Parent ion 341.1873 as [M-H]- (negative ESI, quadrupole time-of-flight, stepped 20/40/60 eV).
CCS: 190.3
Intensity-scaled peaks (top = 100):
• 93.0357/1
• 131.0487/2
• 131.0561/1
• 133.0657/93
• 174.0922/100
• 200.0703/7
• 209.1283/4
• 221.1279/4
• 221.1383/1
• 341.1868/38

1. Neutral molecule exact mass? 342.1943
2. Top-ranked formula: C20H26N2O3
3. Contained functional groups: urea; benzene ring; furan
4. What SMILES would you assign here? Cc1c(C(C)NC(=O)NC2CCCC3OCCC23)oc2ccccc12
